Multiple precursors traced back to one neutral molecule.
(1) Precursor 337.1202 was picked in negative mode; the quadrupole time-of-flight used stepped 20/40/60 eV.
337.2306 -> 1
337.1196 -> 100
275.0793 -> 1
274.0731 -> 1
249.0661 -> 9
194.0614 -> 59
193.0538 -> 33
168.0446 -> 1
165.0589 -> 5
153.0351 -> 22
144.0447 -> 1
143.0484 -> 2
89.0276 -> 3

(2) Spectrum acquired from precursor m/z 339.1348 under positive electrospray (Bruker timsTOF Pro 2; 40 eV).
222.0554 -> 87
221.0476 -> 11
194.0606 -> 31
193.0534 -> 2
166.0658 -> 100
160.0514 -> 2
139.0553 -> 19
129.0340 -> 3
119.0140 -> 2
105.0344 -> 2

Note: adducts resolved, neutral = 338.1275 from 337.1202 as [M-H]-, 338.1275 from 339.1348 as [M+H]+.
{"formula": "C19H18N2O4", "fragments": "from the [M-H]- precursor, 249.0661 C15H9N2O2-; 194.0614 C13H8NO-; 193.0538 C13H7NO-; 165.0589 C12H7N-; 89.0276 C6H3N-", "smiles": "O=C(NCC1COCCO1)c1ccc2noc(-c3ccccc3)c2c1"}
